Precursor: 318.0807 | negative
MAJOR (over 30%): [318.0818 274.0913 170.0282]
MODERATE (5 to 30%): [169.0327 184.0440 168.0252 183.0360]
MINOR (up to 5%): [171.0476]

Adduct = [M-H-H2O]-
Formula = C16H19NO5S
Fragments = 274.0913 C15H16NO2S-, 184.0440 C8H10NO2S-, 169.0327 C8H9O2S-
Smiles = CS(=O)(=O)Cc1ccccc1CNC(=O)C1(C(=O)O)CC=CC1
Instrument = Bruker timsTOF Pro 2
Collision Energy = 20 eV
Ccs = 172.3
